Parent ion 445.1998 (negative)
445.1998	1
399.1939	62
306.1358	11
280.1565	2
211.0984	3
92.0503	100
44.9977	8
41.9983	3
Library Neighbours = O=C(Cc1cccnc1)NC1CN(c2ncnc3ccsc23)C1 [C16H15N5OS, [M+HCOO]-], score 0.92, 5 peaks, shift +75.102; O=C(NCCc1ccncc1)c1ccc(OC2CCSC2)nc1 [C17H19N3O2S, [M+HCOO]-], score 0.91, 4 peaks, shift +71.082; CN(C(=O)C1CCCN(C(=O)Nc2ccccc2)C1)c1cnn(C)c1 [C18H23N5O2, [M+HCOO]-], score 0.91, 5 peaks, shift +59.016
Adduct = [M+HCOO]-
Neutral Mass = 400.2012
Candidate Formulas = C20H33O6P (+0.3 ppm), C23H24N6O (+1.1 ppm), C21H29N4O2P (-3.0 ppm), C19H32N2O5S (-4.0 ppm); 45 CHNOPSFCl formulas within 5 ppm
Formula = C23H24N6O
Diagnostic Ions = 41.9983 = cyanate
Rdbe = 15
Smiles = O=C(Nc1ccccc1)N1CCC(Nc2nc(-c3cccnc3)nc3c2CCC3)C1
Instrument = Orbitrap ID-X, MSn scans merged into one pseudo-MS2
Collision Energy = NCE 15/20/40/60 merged
